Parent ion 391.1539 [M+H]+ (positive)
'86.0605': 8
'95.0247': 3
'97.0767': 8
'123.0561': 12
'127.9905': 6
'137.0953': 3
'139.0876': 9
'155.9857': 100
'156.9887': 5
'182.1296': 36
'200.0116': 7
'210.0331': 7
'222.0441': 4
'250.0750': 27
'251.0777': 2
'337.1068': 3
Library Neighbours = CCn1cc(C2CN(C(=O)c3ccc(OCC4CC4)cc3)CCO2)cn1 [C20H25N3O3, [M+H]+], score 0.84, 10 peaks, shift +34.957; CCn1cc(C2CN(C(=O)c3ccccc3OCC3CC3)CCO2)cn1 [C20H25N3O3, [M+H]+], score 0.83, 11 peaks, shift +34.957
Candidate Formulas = C19H23ClN4O3 (+1.9 ppm), C18H31O3PS2 (+3.6 ppm), C15H19FN10S (-8.4 ppm); 135 CHNOPSFCl formulas within 10 ppm
Formula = C19H23ClN4O3
Rdbe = 10
Smiles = CCn1cc(C2CN(C(=O)c3cnc(OCC4CC4)c(Cl)c3)CCO2)cn1
Instrument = Bruker timsTOF Pro 2
Collision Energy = 40 eV
Ccs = 204.5
